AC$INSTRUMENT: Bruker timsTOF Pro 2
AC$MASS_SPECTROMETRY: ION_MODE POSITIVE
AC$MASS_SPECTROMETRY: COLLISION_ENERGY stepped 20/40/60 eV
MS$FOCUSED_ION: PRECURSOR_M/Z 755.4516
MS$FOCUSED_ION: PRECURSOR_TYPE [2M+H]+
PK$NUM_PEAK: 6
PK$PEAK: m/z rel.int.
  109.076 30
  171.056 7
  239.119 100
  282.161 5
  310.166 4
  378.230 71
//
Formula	C22H27N5O
Groups	amide; benzene ring; pyrazole
Smiles	Cc1c(CN(C)C(=O)c2cnn(C3CCCC3)c2-c2ccccc2)cnn1C
